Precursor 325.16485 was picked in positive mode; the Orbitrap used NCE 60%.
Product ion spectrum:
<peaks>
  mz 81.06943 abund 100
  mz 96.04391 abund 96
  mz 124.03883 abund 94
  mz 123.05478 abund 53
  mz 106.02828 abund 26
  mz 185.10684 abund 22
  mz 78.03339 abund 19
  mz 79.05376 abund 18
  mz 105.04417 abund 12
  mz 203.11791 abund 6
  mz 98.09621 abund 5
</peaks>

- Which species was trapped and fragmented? [M+H]+
- Which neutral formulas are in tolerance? C15H24ClF3N2 (-1.3 ppm), C18H20N4O2 (-3.2 ppm), C11H25N4O5P (+4.1 ppm); 17 CHNOPSFCl formulas within 5 ppm
- Elemental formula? C18H20N4O2
- Give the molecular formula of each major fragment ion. 185.10684 C12H13N2+; 123.05478 C6H7N2O+; 106.02828 C6H4NO+; 105.04417 C6H5N2+; 96.04391 C5H6NO+; 81.06943 C6H9+; 79.05376 C6H7+; 78.03339 C5H4N+
- Ring/double-bond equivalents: 11
- Putative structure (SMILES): O=C(NC1CCCCC1NC(=O)c1ccccn1)c1ccccn1
